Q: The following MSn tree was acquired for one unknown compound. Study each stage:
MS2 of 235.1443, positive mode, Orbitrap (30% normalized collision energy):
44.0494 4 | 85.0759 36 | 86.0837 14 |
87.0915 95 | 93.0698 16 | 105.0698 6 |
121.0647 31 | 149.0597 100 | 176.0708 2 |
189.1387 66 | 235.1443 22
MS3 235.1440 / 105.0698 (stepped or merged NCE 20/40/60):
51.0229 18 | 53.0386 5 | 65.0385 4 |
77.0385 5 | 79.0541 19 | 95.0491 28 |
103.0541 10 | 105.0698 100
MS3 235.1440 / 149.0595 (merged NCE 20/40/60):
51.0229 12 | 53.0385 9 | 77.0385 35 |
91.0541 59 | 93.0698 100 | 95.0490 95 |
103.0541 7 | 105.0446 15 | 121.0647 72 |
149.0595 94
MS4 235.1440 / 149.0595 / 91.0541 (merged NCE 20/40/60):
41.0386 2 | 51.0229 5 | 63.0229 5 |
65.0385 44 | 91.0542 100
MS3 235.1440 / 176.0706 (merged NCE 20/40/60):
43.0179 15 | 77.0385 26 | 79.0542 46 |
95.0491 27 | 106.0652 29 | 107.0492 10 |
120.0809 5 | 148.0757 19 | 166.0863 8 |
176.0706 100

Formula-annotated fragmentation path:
C13H19N2O2+, minus C5H10N2O2 gives C8H9+
C13H19N2O2+, minus C4H10N2 gives C9H9O2+, minus C2H2O2 gives C7H7+
C13H19N2O2+, minus C3H9N gives C10H10NO2+
What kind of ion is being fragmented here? [M+H]+
Identify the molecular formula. C13H18N2O2
SMILES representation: Cc1cccc(C(C(=O)O)N2CCNCC2)c1
Which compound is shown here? 2-(Piperazin-1-yl)-2-(m-tolyl)acetic acid
